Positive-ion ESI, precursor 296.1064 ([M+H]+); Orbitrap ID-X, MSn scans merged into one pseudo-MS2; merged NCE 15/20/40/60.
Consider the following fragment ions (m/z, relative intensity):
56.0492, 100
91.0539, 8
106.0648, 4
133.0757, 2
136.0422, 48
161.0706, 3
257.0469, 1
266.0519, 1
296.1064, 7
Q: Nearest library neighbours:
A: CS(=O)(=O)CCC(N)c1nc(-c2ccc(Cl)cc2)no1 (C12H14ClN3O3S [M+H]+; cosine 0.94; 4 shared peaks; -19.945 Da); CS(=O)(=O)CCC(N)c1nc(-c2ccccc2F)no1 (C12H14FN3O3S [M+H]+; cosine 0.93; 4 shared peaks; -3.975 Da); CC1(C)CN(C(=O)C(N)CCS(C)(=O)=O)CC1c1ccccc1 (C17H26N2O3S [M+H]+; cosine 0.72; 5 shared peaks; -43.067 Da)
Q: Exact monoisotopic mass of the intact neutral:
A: 295.0991
Q: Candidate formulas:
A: C7H16F3N3O6 (0.0 ppm), C13H17N3O3S (+0.2 ppm), C11H11F2N7O (-0.6 ppm), C21H13NO (-2.0 ppm), C11H19FNO5P (+2.2 ppm); 16 CHNOPSFCl formulas within 5 ppm
Q: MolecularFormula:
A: C13H17N3O3S
Q: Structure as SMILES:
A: c1(C(N)CCS(C)(=O)=O)nc(Cc2ccccc2)no1
